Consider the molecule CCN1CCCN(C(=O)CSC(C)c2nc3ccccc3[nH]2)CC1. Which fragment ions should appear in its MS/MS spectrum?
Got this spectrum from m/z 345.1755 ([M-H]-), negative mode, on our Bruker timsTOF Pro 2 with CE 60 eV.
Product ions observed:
72.9754 16 C2HOS-
130.0523 10 C8H6N2-
143.0618 100 C9H7N2-
145.0772 12 C9H9N2-
189.0524 2
